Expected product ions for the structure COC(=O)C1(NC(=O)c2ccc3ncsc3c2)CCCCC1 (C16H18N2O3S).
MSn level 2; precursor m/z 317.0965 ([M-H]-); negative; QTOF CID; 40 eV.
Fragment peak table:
134.0069|100 C7H4NS-
159.0018|5 C8H3N2S-
257.0746|15 C14H13N2OS-
